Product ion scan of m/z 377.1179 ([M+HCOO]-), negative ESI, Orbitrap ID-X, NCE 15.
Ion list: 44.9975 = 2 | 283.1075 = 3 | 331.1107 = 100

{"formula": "C17H20N2O3S", "smiles": "CSCCC(NC(=O)c1ccccc1)C(=O)NCc1ccco1"}
